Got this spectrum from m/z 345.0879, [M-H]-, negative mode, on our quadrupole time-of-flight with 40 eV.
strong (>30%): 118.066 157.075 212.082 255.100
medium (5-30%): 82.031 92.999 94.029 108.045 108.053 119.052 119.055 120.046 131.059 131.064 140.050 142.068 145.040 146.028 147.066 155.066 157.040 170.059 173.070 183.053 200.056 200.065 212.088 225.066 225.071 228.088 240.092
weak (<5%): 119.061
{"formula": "C15H15ClN6O2", "fragments": "142.068 C10H8N-; 119.052 C8H7O-; 118.066 C8H8N-; 108.045 C6H6NO-; 82.031 C4H4NO-", "rdbe": "11", "groups": "amide; benzene ring; aryl chloride", "smiles": "Cc1noc(Cl)c1CCC(=O)Nc1cccc(Cc2nn[nH]n2)c1"}
